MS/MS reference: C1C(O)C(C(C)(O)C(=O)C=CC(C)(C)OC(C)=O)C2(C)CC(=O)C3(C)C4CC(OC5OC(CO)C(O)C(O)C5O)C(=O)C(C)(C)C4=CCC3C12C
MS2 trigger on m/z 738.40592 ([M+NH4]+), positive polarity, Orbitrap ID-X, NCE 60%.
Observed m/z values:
abundant: m/z 67.05395 [C5H7+], 95.04887 [C6H7O+], 97.06450 [C6H9O+], 105.06959 [C8H9+], 107.08516 [C8H11+], 111.08008 [C7H11O+], 119.08523 [C9H11+], 133.10098 [C10H13+], 145.10097 [C11H13+], 147.11663 [C11H15+], 157.10095 [C12H13+], 159.11677 [C12H15+]
